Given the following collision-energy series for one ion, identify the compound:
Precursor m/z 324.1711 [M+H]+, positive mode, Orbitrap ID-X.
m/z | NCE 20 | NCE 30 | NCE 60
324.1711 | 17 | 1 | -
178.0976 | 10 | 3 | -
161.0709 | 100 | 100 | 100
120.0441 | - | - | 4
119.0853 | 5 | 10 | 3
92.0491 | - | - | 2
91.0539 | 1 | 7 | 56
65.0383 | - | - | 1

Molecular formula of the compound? C19H21N3O2
Proposed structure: CCC(C(=O)NCc1cc(-c2ccco2)n(C)n1)c1ccccc1
